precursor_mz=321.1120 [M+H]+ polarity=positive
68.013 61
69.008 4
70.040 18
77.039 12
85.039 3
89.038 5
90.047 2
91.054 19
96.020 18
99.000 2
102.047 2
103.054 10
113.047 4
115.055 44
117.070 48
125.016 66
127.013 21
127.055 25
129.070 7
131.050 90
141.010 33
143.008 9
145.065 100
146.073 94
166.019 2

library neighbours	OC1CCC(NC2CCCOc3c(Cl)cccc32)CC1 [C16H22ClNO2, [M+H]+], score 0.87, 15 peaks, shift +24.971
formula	C15H17ClN4O2
fragments	145.065 C10H9O+; 141.010 C7H6ClO+; 131.050 C9H7O+; 127.055 C10H7+; 125.016 C7H6Cl+; 117.070 C9H9+; 115.055 C9H7+; 68.013 C3H2NO+
smiles	CCn1nncc1C(=O)NC1CCCOc2c(Cl)cccc21
instrument	Bruker timsTOF Pro 2
collision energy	60 eV
ccs	176.9
